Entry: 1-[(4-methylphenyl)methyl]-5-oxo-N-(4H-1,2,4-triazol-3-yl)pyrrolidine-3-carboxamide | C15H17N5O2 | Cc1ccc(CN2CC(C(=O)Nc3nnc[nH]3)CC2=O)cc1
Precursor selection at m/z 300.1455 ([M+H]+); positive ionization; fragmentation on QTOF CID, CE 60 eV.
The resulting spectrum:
strong (>30%): 77.0395 [C6H5+] 79.0550 [C6H7+] 105.0705 [C8H9+]
medium (5-30%): 103.0548 [C8H7+]
weak (<5%): 85.0518 [C2H5N4+] 111.0308 [C3H3N4O+]
